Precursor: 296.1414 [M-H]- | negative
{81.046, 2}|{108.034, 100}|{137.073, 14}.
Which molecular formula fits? C17H19N3O2
Q: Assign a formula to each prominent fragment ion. 137.073 C7H9N2O-; 108.034 C5H4N2O-
Proper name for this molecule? 3-(2,3-dihydro-1H-inden-2-yl)-1-(1-ethyl-6-oxo-1,6-dihydropyridin-3-yl)urea
Putative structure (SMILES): CCn1cc(NC(=O)NC2Cc3ccccc3C2)ccc1=O
Instrument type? Bruker timsTOF Pro 2
Energy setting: 40 eV
CCS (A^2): 181.3
